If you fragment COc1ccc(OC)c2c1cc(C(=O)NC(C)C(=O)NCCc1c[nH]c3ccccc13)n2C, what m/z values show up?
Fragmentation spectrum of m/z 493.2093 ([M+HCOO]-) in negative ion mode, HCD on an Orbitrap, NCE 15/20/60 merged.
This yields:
m/z,relative abundance,Annotation
41.998,5,CNO-
44.998,4,
113.035,100,
146.024,5,
159.092,4,
160.039,14,
190.086,4,
447.202,47,C25H27N4O4-
